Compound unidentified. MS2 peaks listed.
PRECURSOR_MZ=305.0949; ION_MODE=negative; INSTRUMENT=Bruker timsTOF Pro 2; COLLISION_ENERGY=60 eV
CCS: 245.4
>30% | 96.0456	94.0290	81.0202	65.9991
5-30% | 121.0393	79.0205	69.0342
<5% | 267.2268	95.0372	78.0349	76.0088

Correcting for [M-H]-, the parent compound comes out at 305.0949 + 1.0073 = 306.1022 Da.
Filtering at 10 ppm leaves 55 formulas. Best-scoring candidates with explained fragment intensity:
C12H16F2N2O5 -1.8 ppm, 99%
C15H15FN2O4 +1.9 ppm, 99%
C12H20Cl2N4O +2.5 ppm, 99%
C11H14N8OS +3.4 ppm, 99%
C15H18N2O3S -5.3 ppm, 99%
Coverage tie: C15H15FN2O4 and C12H16F2N2O5. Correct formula C15H15FN2O4, mass error +1.9 ppm, RDBE 9.
Fragment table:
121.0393 C6H5N2O-, loss of C9H9FO3
96.0456 C5H6NO-, loss of C10H8FNO3
94.0290 C5H4NO-, loss of C10H10FNO3
78.0349 C5H4N-, loss of C10H10FNO4
65.9991 C3NO-, loss of C12H14FNO3
Rough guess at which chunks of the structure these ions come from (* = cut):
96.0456 *c1c(C)noc1C
94.0290 *c1c(C)noc1C
Matched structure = 3-[(3,5-dimethyl-1,2-oxazol-4-yl)formamido]-2-(4-fluorophenyl)propanoic acid, C15H15FN2O4, Cc1noc(C)c1C(=O)NCC(C(=O)O)c1ccc(F)cc1
